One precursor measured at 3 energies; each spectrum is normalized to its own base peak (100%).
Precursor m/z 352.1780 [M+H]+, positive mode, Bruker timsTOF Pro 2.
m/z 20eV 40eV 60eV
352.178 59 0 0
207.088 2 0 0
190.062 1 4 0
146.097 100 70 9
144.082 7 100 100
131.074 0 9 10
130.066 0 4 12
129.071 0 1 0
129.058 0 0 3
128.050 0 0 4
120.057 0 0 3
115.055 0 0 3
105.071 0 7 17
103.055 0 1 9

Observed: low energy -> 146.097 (C10H12N+) base peak; high energy -> 144.082 (C10H10N+) base peak.
{"fragments": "146.097 C10H12N+; 144.082 C10H10N+; 131.074 C9H9N+; 130.066 C9H8N+; 105.071 C8H9+", "formula": "C19H21N5O2", "smiles": "Cc1oc(-c2cnn(C)c2)nc1C(=O)NC1CN(C)Cc2ccccc21"}
